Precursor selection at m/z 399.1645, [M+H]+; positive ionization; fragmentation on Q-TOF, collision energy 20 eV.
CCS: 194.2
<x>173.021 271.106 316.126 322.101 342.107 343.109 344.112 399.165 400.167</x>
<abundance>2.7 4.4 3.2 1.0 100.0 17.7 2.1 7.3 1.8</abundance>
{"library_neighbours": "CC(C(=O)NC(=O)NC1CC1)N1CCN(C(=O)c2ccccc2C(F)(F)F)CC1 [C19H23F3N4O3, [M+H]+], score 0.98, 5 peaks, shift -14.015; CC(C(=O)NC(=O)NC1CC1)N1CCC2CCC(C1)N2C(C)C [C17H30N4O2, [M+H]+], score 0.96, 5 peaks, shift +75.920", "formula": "C18H21F3N4O3", "precursor_ion": "C18H22F3N4O3+", "smiles": "C1CN(CC(=O)NC(=O)NC2CC2)CCN1C(=O)c1ccccc1C(F)(F)F"}
